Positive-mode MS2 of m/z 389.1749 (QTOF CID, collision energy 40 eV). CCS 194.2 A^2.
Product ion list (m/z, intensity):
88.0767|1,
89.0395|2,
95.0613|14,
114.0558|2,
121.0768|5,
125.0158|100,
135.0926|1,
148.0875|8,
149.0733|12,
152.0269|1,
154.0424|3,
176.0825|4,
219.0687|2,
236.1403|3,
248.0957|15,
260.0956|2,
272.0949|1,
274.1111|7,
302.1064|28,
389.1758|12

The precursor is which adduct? [M+H]+
Which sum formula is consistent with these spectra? C20H25ClN4O2
Suggested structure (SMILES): Cn1cc(C2CN(Cc3ccccc3Cl)CC2C(=O)N2CCOCC2)cn1
